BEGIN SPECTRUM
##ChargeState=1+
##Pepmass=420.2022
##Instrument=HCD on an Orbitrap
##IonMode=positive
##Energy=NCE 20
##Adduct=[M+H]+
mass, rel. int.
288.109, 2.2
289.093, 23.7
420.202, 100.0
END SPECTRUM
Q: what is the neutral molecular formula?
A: C23H25N5O3
Q: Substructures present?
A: amide, methoxy, aniline nitrogen, benzene ring
Q: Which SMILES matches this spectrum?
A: c1(N2CCn3c2nnc(C(=O)NC(C)CCc2ccccc2)c3=O)ccc(OC)cc1
